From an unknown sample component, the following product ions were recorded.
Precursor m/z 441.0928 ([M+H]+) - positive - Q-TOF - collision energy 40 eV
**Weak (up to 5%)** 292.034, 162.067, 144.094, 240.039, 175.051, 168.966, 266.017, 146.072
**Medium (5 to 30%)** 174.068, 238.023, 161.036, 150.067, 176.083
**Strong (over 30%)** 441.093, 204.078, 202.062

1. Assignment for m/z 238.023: C11H13BrN+
2. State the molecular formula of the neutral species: C21H21BrN4O2
3. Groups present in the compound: amide, benzene ring, pyridine, piperidine, pyrazole, aryl bromide
4. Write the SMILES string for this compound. Cn1cc(-n2cc(C(=O)N3CCC(c4cccc(Br)c4)CC3)ccc2=O)cn1
